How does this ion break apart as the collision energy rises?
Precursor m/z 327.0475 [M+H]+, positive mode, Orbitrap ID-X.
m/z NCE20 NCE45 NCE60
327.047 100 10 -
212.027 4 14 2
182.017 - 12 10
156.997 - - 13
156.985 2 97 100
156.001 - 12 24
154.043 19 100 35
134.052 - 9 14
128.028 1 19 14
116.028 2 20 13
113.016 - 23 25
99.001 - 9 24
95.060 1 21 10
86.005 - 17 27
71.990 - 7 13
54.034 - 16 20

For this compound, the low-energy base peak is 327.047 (C13H13ClFN4OS+) and the high-energy base peak is 156.985 (C7H3ClFO+).
1. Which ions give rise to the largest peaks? 212.027 C10H8ClFNO+, 182.017 C9H6ClFN+, 156.985 C7H3ClFO+, 156.001 C7H4ClFN+, 154.043 C6H8N3S+, 128.028 C4H6N3S+, 116.028 C3H6N3S+, 54.034 C3H4N+
2. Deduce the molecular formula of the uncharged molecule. C13H12ClFN4OS
3. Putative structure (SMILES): Cc1nnc(N2CC(NC(=O)c3cc(F)cc(Cl)c3)C2)s1
